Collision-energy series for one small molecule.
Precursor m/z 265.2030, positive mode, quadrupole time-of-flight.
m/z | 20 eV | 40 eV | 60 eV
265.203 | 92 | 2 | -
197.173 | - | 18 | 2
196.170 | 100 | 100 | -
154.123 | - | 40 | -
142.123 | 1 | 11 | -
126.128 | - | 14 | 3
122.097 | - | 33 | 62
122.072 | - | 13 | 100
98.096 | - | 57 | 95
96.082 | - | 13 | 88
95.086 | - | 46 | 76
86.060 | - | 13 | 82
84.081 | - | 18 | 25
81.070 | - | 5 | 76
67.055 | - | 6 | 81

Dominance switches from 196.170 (C12H22NO+) to 122.072 (C6H8N3+) across the collision energy range.
Fragmented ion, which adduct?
[M+H]+
Which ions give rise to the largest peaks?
196.170 C12H22NO+, 154.123 C9H16NO+, 142.123 C8H16NO+, 126.128 C8H16N+, 122.097 C8H12N+, 122.072 C6H8N3+, 98.096 C6H12N+, 96.082 C6H10N+
Elemental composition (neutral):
C14H24N4O
SMILES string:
CC1(C)CCC(CN2CCC(n3cncn3)CC2)O1
Title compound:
1-[(5,5-dimethyloxolan-2-yl)methyl]-4-(1H-1,2,4-triazol-1-yl)piperidine
